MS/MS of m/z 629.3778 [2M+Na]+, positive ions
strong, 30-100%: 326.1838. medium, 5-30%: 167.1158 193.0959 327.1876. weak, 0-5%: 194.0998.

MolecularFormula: C17H25N3O2
Calculate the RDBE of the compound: 7
SMILES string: CCC(C)NC(=O)C(C)NC(=O)NC1CC1c1ccccc1
MS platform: Bruker timsTOF Pro 2
CE: 60 eV
Collision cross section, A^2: 261.4
